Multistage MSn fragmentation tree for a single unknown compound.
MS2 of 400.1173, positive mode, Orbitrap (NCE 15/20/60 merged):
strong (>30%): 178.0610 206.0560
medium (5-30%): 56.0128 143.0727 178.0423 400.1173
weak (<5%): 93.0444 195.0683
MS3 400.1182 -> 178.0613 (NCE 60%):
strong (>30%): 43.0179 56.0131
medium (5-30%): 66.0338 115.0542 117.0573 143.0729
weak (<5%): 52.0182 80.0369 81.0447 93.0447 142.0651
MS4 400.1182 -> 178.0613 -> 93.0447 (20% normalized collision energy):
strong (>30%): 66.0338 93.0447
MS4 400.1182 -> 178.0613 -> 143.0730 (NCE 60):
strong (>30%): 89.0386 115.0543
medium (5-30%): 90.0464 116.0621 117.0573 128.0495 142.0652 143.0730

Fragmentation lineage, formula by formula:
C19H19ClN5O3+ -(C11H11ClN2O)-> C8H8N3O2+
Which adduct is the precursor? [M+H]+. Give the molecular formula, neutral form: C19H18ClN5O3. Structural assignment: Cc1nn(CC(=O)NCCc2c[nH]c3ccc(Cl)cc23)c(=O)c2noc(C)c12. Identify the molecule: N-[2-(5-CHLORO-1H-INDOL-3-YL)ETHYL]-2-{3,4-DIMETHYL-7-OXO-6H,7H-[1,2]OXAZOLO[3,4-D]PYRIDAZIN-6-YL}ACETAMIDE.
